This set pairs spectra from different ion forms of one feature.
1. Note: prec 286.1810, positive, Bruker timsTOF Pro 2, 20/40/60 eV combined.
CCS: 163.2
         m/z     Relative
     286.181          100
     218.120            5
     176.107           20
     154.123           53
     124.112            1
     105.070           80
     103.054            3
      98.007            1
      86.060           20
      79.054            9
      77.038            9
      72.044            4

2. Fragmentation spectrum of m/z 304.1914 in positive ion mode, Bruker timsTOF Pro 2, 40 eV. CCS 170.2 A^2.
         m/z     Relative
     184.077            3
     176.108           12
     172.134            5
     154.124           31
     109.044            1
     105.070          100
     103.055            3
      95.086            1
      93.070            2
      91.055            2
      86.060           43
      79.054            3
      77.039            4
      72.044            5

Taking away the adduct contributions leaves 303.1843 from 286.1810 as [M+H-H2O]+; 303.1841 from 304.1914 as [M+H]+.
{"formula": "C18H25NO3", "fragments": "from the [M+H]+ precursor, 176.108 C11H14NO+; 154.124 C9H16NO+; 105.070 C8H9+; 86.060 C4H8NO+; 72.044 C3H6NO+", "name": "1-[3-(2-hydroxycyclopentyl)morpholin-4-yl]-2-(2-methylphenyl)ethan-1-one", "smiles": "Cc1ccccc1CC(=O)N1CCOCC1C1CCCC1O"}
